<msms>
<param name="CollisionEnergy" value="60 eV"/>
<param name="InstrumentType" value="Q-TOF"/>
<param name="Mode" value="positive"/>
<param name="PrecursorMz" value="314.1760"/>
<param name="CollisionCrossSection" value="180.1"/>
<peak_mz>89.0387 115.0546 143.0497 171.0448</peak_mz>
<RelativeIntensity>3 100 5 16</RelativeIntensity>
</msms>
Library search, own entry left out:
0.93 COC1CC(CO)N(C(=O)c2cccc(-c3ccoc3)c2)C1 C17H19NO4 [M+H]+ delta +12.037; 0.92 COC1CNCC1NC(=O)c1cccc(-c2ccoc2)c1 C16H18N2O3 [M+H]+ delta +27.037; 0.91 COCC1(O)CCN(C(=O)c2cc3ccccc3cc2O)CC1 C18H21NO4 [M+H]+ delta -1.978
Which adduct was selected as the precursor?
[M+H]+
Deduce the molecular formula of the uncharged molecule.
C19H23NO3
Top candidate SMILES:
CC1CC(CCNC(=O)c2cc3ccccc3cc2O)CCO1
